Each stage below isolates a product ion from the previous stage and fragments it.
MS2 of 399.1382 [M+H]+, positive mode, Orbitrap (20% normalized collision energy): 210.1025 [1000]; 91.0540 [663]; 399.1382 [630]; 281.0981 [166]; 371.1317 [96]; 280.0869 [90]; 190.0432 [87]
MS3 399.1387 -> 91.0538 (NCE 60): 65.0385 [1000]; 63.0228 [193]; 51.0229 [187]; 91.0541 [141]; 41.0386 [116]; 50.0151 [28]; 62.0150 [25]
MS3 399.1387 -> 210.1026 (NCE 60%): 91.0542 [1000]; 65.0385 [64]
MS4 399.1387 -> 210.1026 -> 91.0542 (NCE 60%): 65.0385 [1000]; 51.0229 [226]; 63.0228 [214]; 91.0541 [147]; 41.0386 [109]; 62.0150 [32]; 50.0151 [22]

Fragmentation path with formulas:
C22H19N6S+ -(C15H12N6S)-> C7H7+
Empirical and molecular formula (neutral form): C22H18N6S. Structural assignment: c1ccc2nnn(Cc3nnc(SCc4ccccc4)n3-c3ccccc3)c2c1.
